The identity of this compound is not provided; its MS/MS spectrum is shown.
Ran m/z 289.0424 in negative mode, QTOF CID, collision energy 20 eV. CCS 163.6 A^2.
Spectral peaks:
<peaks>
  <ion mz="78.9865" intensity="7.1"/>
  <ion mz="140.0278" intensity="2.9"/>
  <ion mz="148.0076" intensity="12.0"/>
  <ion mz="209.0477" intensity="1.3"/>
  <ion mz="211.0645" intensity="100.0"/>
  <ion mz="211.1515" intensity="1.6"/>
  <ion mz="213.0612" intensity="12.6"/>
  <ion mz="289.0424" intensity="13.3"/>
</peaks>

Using [M-H]-, the arithmetic 289.0424 + 1.0073 gives 290.0497 Da for M.
Elemental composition C11H15ClN2O3S (+1.7 ppm, RDBE 5), picked from 60 formulas within 10 ppm.
Assigned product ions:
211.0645 C10H12ClN2O-, loss of CH2O2S
148.0076 C4H6NO3S-, loss of C7H8ClN
78.9865 CH3O2S-, loss of C10H11ClN2O
Suggested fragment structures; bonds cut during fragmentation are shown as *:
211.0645 *N(C)CC(=O)Nc1ccc(Cl)cc1C
148.0076 *C(=O)CN(C)S(C)(=O)=O
78.9865 *S(C)(=O)=O
All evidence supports C11H15ClN2O3S with the connectivity Cc1cc(Cl)ccc1NC(=O)CN(C)S(C)(=O)=O.
